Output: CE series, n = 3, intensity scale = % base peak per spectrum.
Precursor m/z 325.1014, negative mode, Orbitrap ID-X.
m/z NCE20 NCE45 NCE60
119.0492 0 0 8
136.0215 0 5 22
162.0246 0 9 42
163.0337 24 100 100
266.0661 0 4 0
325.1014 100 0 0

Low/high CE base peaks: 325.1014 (C18H17N2O2S-) / 163.0337 (C8H7N2S-).
Which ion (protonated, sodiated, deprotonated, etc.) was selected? [M-H]-. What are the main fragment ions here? 163.0337 C8H7N2S-; 162.0246 C8H6N2S-; 136.0215 C7H6NS-. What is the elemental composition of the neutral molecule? C18H18N2O2S. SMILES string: COc1ccc(CCC(=O)Nc2nc3ccc(C)cc3s2)cc1.
